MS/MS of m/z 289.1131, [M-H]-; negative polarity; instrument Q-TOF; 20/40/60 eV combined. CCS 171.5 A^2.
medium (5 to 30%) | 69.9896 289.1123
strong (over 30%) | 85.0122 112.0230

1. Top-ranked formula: C14H18N4OS
2. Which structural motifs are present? amide; imidazole; thiazole
3. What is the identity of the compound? 4-ethyl-N-({5H,6H,7H,8H-imidazo[1,2-a]pyridin-6-yl}methyl)-1,3-thiazole-5-carboxamide
4. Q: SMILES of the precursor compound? CCc1ncsc1C(=O)NCC1CCc2nccn2C1
